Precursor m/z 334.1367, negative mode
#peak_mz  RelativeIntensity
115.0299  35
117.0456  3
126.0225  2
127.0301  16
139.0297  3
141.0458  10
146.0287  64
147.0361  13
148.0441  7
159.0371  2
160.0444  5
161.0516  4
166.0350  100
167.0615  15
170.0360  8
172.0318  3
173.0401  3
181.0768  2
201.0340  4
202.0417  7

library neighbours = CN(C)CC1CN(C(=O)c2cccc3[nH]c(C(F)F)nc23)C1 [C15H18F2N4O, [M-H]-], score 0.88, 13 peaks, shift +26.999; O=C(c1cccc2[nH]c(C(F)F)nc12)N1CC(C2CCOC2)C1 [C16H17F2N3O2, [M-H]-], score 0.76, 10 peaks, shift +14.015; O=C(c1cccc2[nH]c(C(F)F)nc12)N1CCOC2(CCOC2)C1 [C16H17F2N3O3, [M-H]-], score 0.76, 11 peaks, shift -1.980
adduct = [M-H]-
neutral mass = 335.1445
formula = C17H19F2N3O2
smiles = O=C(c1cccc2[nH]c(C(F)F)nc12)N(CC1CCOC1)C1CC1
instrument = Bruker timsTOF Pro 2
collision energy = 60 eV
ccs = 173.3
